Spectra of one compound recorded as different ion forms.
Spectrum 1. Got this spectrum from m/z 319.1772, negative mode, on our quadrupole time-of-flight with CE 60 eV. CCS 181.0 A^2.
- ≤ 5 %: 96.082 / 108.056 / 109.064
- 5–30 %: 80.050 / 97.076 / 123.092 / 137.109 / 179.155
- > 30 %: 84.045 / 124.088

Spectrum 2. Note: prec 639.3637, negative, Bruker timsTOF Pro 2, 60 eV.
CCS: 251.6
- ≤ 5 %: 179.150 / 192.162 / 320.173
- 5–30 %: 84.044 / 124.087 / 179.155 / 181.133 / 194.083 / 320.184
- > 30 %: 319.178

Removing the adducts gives 320.1845 from 319.1772 as [M-H]-, 320.1855 from 639.3637 as [2M-H]-.
FORMULA: C16H24N4O3
FRAGMENTS: from the [M-H]- precursor, 137.109 C8H13N2-, 124.088 C6H10N3-, 123.092 C7H11N2-, 84.045 C4H6NO-, 80.050 C5H6N-
SMILES: CC(C)(C)c1cn(C2CC(C(=O)O)CC2NC(=O)C2CC2)nn1
